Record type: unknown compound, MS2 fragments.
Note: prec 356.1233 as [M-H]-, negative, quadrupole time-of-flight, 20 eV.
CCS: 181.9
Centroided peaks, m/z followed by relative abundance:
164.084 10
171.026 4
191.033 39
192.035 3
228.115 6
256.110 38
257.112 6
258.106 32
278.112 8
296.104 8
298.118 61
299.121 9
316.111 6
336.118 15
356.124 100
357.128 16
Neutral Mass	357.1300
Precursor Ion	C16H17F3N3O3-
Fragments	336.118 C16H16F2N3O3-, 316.111 C16H15FN3O3-, 298.118 C14H15F3N3O-, 296.104 C16H14N3O3-, 278.112 C14H14F2N3O-, 191.033 C8H6F3O2-, 171.026 C8H5F2O2-
Neutral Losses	FH (hydrogen fluoride) to 336.118
Formula	C16H18F3N3O3
Rdbe	8
Groups	amide; benzene ring; pyrazole; trifluoromethyl
Smiles	CC(C)c1cc(NC(=O)COc2ccccc2OCC(F)(F)F)[nH]n1
Name	N-[3-(propan-2-yl)-1H-pyrazol-5-yl]-2-[2-(2,2,2-trifluoroethoxy)phenoxy]acetamide
